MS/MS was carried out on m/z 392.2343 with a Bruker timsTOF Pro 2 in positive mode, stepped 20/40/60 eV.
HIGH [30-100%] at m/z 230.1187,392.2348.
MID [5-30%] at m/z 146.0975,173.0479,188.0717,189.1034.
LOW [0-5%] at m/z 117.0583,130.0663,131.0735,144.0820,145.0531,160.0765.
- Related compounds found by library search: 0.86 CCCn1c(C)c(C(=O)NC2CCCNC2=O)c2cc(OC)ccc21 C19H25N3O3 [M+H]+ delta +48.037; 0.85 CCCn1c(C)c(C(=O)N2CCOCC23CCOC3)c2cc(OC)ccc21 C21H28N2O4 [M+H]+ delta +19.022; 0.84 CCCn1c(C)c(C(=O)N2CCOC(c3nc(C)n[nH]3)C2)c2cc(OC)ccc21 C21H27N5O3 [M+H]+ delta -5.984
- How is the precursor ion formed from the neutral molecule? [M+H]+
- Which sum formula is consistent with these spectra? C24H29N3O2
- Determine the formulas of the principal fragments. 230.1187 C14H16NO2+, 189.1034 C11H13N2O+, 188.0717 C11H10NO2+, 146.0975 C10H12N+, 144.0820 C10H10N+
- Single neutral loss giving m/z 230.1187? C10H14N2
- Key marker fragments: 130.0663 = indolylmethyl (quinolinium)
- Can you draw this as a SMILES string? CCCn1c(C)c(C(=O)N2CCC(c3ccncc3)CC2)c2cc(OC)ccc21
